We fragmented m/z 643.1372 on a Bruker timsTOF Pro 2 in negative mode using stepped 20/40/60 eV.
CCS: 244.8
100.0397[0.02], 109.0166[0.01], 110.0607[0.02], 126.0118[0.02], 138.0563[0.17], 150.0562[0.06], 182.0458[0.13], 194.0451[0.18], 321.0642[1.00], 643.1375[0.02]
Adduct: [2M-H]-
Neutral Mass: 322.0720
Formula: C15H15ClN2O4
Precursor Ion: C30H29Cl2N4O8-
Smiles: C1C(C(=O)NC2(C(=O)O)CC2)CC(=O)N1c1ccc(Cl)cc1
